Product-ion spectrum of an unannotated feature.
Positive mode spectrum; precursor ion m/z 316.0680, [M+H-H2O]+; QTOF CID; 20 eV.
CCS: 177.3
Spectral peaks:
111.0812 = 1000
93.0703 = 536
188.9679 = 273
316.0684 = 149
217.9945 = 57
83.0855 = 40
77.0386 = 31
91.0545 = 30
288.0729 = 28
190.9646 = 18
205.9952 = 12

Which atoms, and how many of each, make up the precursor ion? C13H18NO4S2+. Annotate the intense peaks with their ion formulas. 217.9945 C7H8NO3S2+; 188.9679 C6H5O3S2+; 111.0812 C7H11O+; 93.0703 C7H9+; 83.0855 C6H11+. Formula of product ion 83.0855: C6H11+. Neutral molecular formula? C13H19NO5S2. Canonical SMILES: CC(C)CC(CNC(=O)c1ccc(S(C)(=O)=O)s1)C(=O)O. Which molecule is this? 2-{[(5-methanesulfonylthiophen-2-yl)formamido]methyl}-4-methylpentanoic acid.
